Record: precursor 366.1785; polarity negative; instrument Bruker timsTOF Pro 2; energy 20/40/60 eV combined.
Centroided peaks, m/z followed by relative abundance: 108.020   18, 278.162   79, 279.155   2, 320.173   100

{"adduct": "[M+HCOO]-", "neutral_mass": "321.1801", "precursor_ion": "C16H24N5O5-", "fragments": "320.173 C15H22N5O3-; 278.162 C13H20N5O2-; 108.020 C4H2N3O-", "neutral_losses": "CH2O2 (formic acid from the adduct) to 320.173", "formula": "C15H23N5O3", "smiles": "CC(=O)N1CCCCC1C(=O)Nc1cnn(CC(=O)N(C)C)c1", "name": "1-acetyl-N-{1-[(dimethylcarbamoyl)methyl]-1H-pyrazol-4-yl}piperidine-2-carboxamide"}
